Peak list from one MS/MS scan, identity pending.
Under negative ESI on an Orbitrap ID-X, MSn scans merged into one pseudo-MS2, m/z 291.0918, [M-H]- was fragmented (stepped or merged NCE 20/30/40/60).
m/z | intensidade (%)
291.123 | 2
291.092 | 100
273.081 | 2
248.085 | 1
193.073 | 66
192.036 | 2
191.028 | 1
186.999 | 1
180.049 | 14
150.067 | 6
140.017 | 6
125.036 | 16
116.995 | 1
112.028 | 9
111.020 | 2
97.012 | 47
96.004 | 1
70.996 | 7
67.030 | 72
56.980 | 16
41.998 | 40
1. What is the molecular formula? C13H16N4O2S
2. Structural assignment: Cc1csc(C(=O)NC(C)(Cn2cccn2)C(N)=O)c1
